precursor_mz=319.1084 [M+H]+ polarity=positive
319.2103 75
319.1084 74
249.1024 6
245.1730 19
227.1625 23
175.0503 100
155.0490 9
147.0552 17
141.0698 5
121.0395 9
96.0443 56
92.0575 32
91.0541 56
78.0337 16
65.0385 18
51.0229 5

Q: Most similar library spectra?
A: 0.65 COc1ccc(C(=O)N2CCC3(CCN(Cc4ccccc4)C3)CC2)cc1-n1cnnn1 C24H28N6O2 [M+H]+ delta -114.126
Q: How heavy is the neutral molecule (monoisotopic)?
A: 318.1004
Q: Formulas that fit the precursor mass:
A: C13H19ClF4O2 (+0.5 ppm), C16H15FN2O4 (-1.5 ppm), C19H14N2O3 (+2.1 ppm), C17H16F2N2S (+2.8 ppm), C11H24ClO6P (+3.8 ppm); 34 CHNOPSFCl formulas within 5 ppm
Q: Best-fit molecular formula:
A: C19H14N2O3
Q: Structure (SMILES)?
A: O=C1CC2c3ccccc3C1C1C(=O)N(c3cccnc3)C(=O)C21
Q: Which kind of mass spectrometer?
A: Orbitrap ID-X, MSn scans merged into one pseudo-MS2
Q: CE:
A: stepped or merged NCE 20/40/45/60
